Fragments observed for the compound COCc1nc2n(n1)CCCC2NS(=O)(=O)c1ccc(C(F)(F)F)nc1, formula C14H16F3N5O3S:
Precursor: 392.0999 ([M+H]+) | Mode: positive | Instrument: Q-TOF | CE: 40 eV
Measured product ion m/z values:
S (above 30% of base peak) | 154.078 / 150.091
M (5-30%) | 360.074 [C13H13F3N5O2S+] / 333.063 / 149.083 / 143.042
W (below 5%) | 362.072 / 296.112 / 166.098 [C8H12N3O+] / 136.087 [C7H10N3+]
Ion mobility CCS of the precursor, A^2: 186.4
